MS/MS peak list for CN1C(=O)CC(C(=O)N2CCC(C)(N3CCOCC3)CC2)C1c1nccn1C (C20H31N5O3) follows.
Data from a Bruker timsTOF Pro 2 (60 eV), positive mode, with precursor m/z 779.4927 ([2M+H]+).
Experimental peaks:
{"peak_list": [[303.182, 100, "C16H23N4O2+"], [206.093, 16, "C10H12N3O2+"], [124.087, 13, "C6H10N3+"], [100.077, 4, "C5H10NO+"], [88.075, 3, "C4H10NO+"], [221.128, 2, "C12H17N2O2+"], [178.097, 2, "C9H12N3O+"]]}
